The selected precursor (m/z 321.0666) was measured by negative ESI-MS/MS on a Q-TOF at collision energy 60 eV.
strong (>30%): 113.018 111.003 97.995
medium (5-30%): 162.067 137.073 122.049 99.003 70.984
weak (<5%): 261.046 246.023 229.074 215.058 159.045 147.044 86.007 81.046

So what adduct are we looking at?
[M-H]-
Suggest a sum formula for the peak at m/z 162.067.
C8H8N3O-
Formula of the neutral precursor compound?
C13H14N4O4S
Degree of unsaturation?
9
Proposed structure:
Cc1nn(C)c(=O)c(C(=O)NCc2nc(C(=O)O)cs2)c1C
